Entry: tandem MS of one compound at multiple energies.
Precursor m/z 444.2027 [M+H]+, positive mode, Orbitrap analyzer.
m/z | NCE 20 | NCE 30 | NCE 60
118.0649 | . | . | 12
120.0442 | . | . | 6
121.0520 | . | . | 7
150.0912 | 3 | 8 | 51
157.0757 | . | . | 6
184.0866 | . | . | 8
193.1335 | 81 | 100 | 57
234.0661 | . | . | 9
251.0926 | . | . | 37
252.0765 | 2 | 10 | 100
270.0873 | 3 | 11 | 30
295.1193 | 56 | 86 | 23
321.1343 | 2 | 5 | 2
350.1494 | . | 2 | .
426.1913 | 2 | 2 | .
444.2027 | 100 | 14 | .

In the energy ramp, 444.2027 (C25H26N5O3+) starts as the base peak and 252.0765 (C14H10N3O2+) ends as it.
FORMULA	C25H25N5O3
SMILES	COc1ccccc1N1CCN(C(=O)c2c[nH]c3c(c(C)nn3-c3ccccc3)c2=O)CC1
